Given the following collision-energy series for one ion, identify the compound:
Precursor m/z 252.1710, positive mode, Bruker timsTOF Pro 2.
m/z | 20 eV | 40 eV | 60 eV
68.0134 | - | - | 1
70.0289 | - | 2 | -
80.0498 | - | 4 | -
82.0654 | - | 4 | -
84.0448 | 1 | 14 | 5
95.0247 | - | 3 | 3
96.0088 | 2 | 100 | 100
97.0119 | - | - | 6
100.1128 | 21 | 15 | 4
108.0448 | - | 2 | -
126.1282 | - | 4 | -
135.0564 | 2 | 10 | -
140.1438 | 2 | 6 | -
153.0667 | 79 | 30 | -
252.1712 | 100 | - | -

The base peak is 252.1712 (C13H22N3O2+) when the collision energy is low and 96.0088 (C4H2NO2+) when it is high.
adduct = [M+H]+
formula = C13H21N3O2
smiles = C1CN(C(C)CNC(=O)c2ccon2)CCC1C
